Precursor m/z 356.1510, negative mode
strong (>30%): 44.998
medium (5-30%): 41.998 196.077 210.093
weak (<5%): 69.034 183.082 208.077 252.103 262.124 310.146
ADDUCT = [M+HCOO]-
FORMULA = C19H21NO3
PRECURSOR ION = C20H22NO5-
FRAGMENTS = 262.124 C18H16NO-, 210.093 C14H12NO-, 208.077 C14H10NO-, 196.077 C13H10NO-, 41.998 CNO-
SMILES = O=C(NCC1(O)CCOCC1)c1ccc(-c2ccccc2)cc1
INSTRUMENT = Orbitrap ID-X
COLLISION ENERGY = 60% (normalized)
